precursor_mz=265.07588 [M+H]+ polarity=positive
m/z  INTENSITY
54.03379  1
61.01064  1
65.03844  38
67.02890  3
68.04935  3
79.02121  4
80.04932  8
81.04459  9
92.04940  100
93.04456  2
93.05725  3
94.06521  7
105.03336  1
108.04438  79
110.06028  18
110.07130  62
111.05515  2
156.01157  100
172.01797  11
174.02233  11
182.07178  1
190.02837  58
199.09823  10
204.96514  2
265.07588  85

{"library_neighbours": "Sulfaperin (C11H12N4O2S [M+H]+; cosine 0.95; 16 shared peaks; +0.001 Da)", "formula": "C11H12N4O2S", "fragments": "172.01797 C5H6N3O2S+; 156.01157 C6H6NO2S+; 110.07130 C5H8N3+; 92.04940 C6H6N+; 81.04459 C4H5N2+", "class": "Benzene and substituted derivatives / Benzenesulfonamides", "groups": "aniline nitrogen; sulfonamide; benzene ring; pyrimidine", "smiles": "Nc1ccc(S(=O)(=O)Nc2nccc(C)n2)cc1", "name": "sulfamerazine", "instrument": "Orbitrap ID-X", "collision_energy": "NCE 20/30/60 merged"}
